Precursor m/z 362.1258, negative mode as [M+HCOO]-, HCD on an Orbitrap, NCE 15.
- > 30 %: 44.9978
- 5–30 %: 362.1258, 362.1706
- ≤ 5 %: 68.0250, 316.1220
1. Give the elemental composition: C15H16FN5O2
2. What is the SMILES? C1(O)(Cn2ccnn2)CCN(c2nc3c(F)cccc3o2)CC1
